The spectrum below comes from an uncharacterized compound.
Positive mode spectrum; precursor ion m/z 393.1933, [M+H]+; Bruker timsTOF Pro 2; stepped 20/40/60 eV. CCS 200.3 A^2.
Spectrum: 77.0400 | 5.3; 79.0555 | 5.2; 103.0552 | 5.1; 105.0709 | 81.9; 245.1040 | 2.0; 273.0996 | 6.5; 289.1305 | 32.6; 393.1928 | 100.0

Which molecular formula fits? C22H24N4O3. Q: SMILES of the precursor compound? CCCc1nc2c3cc(OC)c(OC)cc3n(Cc3ccc(C)cc3)c(=O)n2n1.
